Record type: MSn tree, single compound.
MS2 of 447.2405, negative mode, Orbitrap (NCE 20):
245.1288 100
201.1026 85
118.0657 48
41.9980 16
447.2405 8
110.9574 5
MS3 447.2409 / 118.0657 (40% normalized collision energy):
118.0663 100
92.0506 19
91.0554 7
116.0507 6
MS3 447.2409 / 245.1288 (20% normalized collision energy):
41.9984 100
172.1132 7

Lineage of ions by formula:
C26H31N4O3-, minus C18H23N3O3 gives C8H8N-
C26H31N4O3-, minus C12H14N2O gives C14H17N2O2-
Adduct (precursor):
[M-H]-
Deduce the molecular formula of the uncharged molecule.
C26H32N4O3
Structure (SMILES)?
c1ccc(C2CN(C(=O)NC(C)c3ccc(NC(=O)NC4CC4)cc3)C3CCOCC23)cc1
